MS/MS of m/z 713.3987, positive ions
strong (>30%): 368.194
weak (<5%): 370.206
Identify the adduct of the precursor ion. [2M+Na]+. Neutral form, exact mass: 345.2052. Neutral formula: C19H27N3O3. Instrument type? Bruker timsTOF Pro 2. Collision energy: stepped 20/40/60 eV. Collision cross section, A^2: 259.8.
